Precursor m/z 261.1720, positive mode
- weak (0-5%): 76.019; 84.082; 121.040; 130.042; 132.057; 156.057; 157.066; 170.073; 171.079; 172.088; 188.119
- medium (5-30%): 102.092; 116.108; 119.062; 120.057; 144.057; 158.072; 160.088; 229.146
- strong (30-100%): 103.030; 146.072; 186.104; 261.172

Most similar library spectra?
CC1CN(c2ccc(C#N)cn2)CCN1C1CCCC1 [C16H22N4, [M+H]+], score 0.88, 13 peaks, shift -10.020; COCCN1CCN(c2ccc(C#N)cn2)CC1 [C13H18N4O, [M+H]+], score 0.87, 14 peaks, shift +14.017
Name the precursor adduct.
[M+H]+
Exact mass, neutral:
260.1637
What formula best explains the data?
C14H20N4O
Give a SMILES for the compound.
COCCN1CCN(c2ccc(C#N)cn2)CC1C
Instrument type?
Bruker timsTOF Pro 2
Collision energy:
20/40/60 eV combined
CCS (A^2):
166.2
